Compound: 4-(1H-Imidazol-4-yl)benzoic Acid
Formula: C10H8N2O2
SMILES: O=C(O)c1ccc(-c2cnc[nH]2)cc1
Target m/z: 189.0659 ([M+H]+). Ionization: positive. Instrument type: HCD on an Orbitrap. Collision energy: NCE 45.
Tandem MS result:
big peaks: 91.054 / 118.065 | mid-size peaks: 116.049 / 117.057 / 143.060 [C9H7N2+] / 145.076 [C9H9N2+] / 171.055 [C10H7N2O+] / 189.066 [C10H9N2O2+]
